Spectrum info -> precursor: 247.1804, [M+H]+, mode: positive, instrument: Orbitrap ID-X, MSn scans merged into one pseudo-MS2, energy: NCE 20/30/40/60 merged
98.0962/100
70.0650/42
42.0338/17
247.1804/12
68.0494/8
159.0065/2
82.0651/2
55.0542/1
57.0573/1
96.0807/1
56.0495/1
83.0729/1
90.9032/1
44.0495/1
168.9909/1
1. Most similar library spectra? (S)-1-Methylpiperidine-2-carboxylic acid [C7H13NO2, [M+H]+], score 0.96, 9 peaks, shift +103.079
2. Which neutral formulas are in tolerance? C15H22N2O (-0.4 ppm)
3. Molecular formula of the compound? C15H22N2O
4. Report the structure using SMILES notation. C1CCC(C(=O)Nc2c(C)cccc2C)N(C)C1
5. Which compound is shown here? mepivacaine
